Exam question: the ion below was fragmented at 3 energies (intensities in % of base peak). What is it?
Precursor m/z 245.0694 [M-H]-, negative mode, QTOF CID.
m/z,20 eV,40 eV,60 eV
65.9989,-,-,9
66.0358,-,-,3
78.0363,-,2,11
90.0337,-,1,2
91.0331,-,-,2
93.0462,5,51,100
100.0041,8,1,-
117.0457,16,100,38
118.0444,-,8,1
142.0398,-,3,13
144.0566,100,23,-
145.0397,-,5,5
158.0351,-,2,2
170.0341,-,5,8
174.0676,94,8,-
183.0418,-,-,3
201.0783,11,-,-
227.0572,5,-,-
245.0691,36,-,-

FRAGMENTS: 201.0783 C10H9N4O-, 174.0676 C9H8N3O-, 144.0566 C8H6N3-, 142.0398 C8H4N3-, 78.0363 C5H4N-
FORMULA: C11H10N4O3
SMILES: N(CC(=O)O)C(=O)c1cnn(-c2cccnc2)c1
